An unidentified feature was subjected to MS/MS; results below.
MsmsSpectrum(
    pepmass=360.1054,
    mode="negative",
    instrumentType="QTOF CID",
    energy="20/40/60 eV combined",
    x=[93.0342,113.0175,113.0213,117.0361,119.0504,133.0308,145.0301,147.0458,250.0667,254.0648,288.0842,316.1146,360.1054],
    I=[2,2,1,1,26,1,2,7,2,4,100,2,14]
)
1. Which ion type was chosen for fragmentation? [M-H]-
2. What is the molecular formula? C19H17F2NO4
3. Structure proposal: O=C(O)CCN(Cc1ccc(F)c(F)c1)C(=O)C1Cc2ccccc2O1
